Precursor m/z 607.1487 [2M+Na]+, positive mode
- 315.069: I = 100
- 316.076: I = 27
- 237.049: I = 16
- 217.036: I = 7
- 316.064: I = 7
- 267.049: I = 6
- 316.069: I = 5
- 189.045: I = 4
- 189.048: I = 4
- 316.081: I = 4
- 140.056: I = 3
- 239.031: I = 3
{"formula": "C10H14F2N4O2S", "groups": "amide, alcohol, thioether", "smiles": "O=C(NC1CCCSC1)c1cn(C(F)(F)CO)nn1", "name": "1-(1,1-difluoro-2-hydroxyethyl)-N-(thian-3-yl)-1H-1,2,3-triazole-4-carboxamide", "instrument": "Bruker timsTOF Pro 2", "collision_energy": "40 eV", "ccs": "249.7"}
